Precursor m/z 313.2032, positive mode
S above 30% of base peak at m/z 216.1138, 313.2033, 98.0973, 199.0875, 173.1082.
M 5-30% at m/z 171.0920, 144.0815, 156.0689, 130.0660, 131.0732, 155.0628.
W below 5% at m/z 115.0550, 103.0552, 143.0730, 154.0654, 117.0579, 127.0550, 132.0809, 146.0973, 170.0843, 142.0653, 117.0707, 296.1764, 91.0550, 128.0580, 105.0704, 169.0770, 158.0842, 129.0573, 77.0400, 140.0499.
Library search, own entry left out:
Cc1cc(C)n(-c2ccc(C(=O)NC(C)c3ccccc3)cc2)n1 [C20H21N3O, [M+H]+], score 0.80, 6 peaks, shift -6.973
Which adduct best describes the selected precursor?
[M+H]+
Calculate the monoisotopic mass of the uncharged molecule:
312.1950
Proposed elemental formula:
C18H24N4O
Fragmentation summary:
216.1138 C12H14N3O+; 199.0875 C12H11N2O+; 98.0973 C6H12N+
Proposed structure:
c1c(-c2cc(C(=O)NC3(C)CCNCC3)ccc2C)cnn1C
Instrument:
Bruker timsTOF Pro 2
Which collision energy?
20/40/60 eV combined
CCS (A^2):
187.5
